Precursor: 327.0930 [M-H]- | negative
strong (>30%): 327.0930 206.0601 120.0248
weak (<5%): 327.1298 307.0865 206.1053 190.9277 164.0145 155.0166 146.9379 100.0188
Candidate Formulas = C21H13FN2O (-2.8 ppm), C12H21FO7S (+3.3 ppm), C13H15ClF2N6 (-3.7 ppm), C14H18FN2O4P (+4.4 ppm); 35 CHNOPSFCl formulas within 5 ppm
Formula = C21H13FN2O
Precursor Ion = C21H12FN2O-
Fragments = 206.0601 C14H8NO-; 120.0248 C7H3FN-
Smiles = N#Cc1ccc(C(=O)Nc2ccc3c(c2)Cc2ccccc2-3)c(F)c1
Instrument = Orbitrap ID-X
Collision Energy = NCE 20%
